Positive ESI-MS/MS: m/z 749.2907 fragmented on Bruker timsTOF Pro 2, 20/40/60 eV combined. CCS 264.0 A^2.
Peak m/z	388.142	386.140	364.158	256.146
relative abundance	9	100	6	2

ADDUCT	[2M+Na]+
FORMULA	C19H25NO4S
FRAGMENTS	386.140 C19H25NNaO4S+
SMILES	CCOc1ccc(OCC)c(S(=O)(=O)N(CC)Cc2ccccc2)c1
